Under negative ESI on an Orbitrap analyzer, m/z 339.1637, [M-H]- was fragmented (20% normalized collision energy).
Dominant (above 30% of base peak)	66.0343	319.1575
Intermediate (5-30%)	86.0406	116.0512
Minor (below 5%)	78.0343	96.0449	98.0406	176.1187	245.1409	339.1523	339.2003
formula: C16H22F2N4O2
smiles: O=C(Nc1ccc(N2CCCCC2)nc1)N1CCOCC(F)(F)C1
